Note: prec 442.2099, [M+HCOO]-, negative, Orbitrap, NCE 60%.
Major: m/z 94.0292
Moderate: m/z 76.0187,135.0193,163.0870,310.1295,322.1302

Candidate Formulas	C21H27N5O3 (+0.8 ppm), C15H33Cl2N7O (-1.7 ppm), C17H31F3N3O2P (+2.8 ppm), C19H32N3O4P (-3.4 ppm); 27 CHNOPSFCl formulas within 5 ppm
Formula	C21H27N5O3
Fragments	322.1302 C17H16N5O2-; 310.1295 C16H16N5O2-; 163.0870 C9H11N2O-; 76.0187 C5H2N-
Smiles	CC1CN(c2ccc(NC(=O)c3ccc(N4CCOCC4)nc3)cn2)CC(C)O1
